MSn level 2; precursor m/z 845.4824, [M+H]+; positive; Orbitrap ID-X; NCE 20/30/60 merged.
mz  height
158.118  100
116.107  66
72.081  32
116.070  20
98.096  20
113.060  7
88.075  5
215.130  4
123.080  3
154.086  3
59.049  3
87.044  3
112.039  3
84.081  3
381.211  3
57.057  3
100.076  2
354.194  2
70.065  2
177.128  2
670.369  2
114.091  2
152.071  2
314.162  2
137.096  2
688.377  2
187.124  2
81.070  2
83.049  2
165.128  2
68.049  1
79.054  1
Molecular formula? C43H65FN6O10
Structure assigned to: Solithromycin
Deduced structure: C(C)C1OC(=O)C(C)(F)C(=O)C(C)C(OC2OC(C)CC(N(C)C)C2O)C(C)(OC)CC(C)C(=O)C(C)C2N(CCCCn3cc(-c4cccc(N)c4)nn3)C(=O)OC12C
